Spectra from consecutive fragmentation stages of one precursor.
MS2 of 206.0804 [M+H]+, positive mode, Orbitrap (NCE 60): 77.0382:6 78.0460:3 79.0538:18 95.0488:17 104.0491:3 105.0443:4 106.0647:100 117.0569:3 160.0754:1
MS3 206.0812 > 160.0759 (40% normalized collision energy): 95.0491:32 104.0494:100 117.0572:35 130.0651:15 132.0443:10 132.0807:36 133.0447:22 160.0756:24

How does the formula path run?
C11H12NO3+ -(CH2O2)-> C10H10NO+
1. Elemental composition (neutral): C11H11NO3
2. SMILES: O=C(O)C1CC(=O)N(c2ccccc2)C1
